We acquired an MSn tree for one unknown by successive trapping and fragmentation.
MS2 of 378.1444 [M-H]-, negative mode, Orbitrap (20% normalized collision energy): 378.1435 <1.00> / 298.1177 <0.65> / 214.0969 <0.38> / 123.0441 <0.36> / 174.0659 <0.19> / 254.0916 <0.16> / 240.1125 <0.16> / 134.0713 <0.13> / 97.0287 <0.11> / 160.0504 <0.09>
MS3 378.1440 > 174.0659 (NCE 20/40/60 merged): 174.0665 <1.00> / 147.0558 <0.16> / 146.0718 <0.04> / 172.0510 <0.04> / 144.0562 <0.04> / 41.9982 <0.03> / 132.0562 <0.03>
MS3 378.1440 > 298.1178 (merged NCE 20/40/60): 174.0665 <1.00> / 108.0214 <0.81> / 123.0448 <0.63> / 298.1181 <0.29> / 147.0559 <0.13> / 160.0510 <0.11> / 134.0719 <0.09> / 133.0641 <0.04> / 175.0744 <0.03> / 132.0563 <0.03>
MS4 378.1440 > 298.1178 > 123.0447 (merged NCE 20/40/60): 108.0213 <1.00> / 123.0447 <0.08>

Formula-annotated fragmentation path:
C21H20N3O4- -(C12H12O3)-> C9H8N3O-
C21H20N3O4- -(C5H4O)-> C16H16N3O3- -(C9H9N3O)-> C7H7O2-
formula: C21H21N3O4
smiles: C(c1ccco1)n1c(C)c(C)c(C#N)c1NC(=O)COc1ccccc1OC
